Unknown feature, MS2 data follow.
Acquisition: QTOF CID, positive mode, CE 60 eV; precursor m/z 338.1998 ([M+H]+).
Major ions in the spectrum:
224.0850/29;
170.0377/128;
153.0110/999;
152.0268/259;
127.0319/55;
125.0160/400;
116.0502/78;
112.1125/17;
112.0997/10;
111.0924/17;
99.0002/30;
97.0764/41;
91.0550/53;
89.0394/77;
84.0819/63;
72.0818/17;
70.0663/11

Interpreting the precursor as [M+H]+ gives M = 338.1998 - 1.0073, i.e. 337.1925 Da.
Accurate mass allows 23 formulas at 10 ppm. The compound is C18H28ClN3O (+1.3 ppm, 6 rings plus double bonds).
My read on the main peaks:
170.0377 C8H9ClNO+, loss of C10H20N2
153.0110 C8H6ClO+, loss of C10H23N3
152.0268 C8H7ClN+, loss of C10H22N2O
125.0160 C7H6Cl+, loss of C11H23N3O; chlorobenzyl
116.0502 C8H6N+, loss of C10H23ClN2O
Portions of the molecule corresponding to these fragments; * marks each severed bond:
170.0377 *NC(=O)c1ccc(C)cc1Cl
153.0110 *C(=O)c1ccc(C)cc1Cl
125.0160 *c1ccc(C)cc1Cl
It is 2-chloro-N-[1-(4-ethylpiperazin-1-yl)-2-methylpropan-2-yl]-4-methylbenzamide, C18H28ClN3O; SMILES string Clc1cc(C)ccc1C(=O)NC(C)(C)CN1CCN(CC)CC1.
